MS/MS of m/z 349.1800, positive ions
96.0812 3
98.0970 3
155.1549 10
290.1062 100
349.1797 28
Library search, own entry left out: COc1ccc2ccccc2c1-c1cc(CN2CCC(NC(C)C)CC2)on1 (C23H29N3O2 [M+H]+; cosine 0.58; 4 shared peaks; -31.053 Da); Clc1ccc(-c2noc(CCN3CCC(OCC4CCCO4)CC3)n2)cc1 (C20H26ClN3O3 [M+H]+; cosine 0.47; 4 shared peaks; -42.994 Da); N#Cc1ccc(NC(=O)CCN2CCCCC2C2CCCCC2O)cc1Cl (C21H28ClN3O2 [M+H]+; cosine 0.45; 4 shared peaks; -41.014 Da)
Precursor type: [M+H]+
Neutral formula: C18H25ClN4O
Any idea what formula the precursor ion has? C18H26ClN4O+
Compound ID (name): 1-{2-[3-(3-chlorophenyl)-1,2,4-oxadiazol-5-yl]ethyl}-N-(propan-2-yl)piperidin-3-amine
Inferred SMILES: CC(C)NC1CCCN(CCc2nc(-c3cccc(Cl)c3)no2)C1
Instrument: Bruker timsTOF Pro 2
CE: 20 eV
CCS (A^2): 179.3
